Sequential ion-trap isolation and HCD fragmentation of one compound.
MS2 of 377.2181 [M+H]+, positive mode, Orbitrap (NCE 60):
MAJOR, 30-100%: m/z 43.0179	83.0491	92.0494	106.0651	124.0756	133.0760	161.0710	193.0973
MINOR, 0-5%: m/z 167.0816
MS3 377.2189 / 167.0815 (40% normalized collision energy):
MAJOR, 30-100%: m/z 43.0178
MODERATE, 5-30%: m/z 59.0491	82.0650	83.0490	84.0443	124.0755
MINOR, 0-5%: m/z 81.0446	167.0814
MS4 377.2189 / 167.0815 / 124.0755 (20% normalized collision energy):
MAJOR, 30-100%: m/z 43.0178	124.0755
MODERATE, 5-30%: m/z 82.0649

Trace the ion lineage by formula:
C19H29N4O4+, minus C11H18N2O2 gives C8H11N2O2+, minus CHNO gives C7H10NO+
- Write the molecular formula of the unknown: C19H28N4O4
- Annotation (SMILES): COCCn1nc2c(c1C(=O)NCCc1nc(C)oc1C)CC(C)OC2C
